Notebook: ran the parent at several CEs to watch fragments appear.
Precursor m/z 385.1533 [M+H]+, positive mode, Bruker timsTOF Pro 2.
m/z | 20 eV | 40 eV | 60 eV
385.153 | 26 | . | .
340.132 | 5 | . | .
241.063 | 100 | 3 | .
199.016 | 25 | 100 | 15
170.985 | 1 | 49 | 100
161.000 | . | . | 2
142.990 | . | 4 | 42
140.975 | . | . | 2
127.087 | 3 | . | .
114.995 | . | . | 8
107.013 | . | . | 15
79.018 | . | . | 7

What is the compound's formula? C18H25ClN2O5
Please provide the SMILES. CCCOc1c(Cl)cc(C(=O)N2CCCC(O)(C(N)=O)C2)cc1OCC
